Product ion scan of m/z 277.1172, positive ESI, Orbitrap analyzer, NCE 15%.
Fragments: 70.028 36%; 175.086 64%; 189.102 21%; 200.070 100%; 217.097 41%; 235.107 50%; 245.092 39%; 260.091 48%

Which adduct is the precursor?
[M+H-H2O]+
Exact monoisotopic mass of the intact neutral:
294.1216
Formula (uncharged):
C14H18N2O5
The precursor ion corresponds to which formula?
C14H17N2O4+
Label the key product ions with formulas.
260.091 C14H14NO4+; 245.092 C13H13N2O3+; 235.107 C12H15N2O3+; 217.097 C12H13N2O2+; 200.070 C12H10NO2+; 189.102 C11H13N2O+; 175.086 C10H11N2O+; 70.028 C3H4NO+
What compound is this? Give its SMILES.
COC(=O)C(Cc1ccccc1)NC(=O)C(N)CC(=O)O
Compound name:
aspartame
